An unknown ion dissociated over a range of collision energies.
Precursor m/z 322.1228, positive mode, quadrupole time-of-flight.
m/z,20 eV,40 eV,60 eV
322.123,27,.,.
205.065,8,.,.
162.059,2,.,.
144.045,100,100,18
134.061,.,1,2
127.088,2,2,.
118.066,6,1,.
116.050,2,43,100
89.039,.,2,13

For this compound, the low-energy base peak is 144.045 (C9H6NO+) and the high-energy base peak is 116.050 (C8H6N+).
1. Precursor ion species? [M+H]+
2. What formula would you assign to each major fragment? 144.045 C9H6NO+; 116.050 C8H6N+
3. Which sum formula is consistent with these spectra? C15H19N3O3S
4. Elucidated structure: CS(=O)(=O)N1CCCC1CNC(=O)c1cccc2cc[nH]c12
